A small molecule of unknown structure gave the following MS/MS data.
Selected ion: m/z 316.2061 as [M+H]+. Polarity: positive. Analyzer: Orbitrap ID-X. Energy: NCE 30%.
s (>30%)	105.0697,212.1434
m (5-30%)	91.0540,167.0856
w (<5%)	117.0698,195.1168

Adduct [M+H]+ -> M = 316.2061 - 1.0073 = 315.1988 Da
We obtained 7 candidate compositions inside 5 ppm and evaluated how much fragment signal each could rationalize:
C23H25N +0.4 ppm, 100%
C13H23F2N7 +1.7 ppm, 96%
C20H26FNO -3.2 ppm, 100%
Candidate C23H25N preferred (+0.4 ppm, RDBE 12); candidates such as C20H26FNO achieve the same coverage only with more heteroatom kinds.
Fragment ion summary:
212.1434 C15H18N+, loss of C8H8
195.1168 C15H15+, loss of C8H11N
167.0856 C13H11+, loss of C10H15N
117.0698 C9H9+, loss of C14H17N
105.0697 C8H9+, loss of C15H17N
91.0540 C7H7+, loss of C16H19N; benzyl/tropylium
It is fendiline, C23H25N; SMILES string c1ccccc1C(C)NCCC(c1ccccc1)c1ccccc1.
Into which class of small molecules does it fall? Benzenoids > Benzene and substituted derivatives > Diphenylmethanes
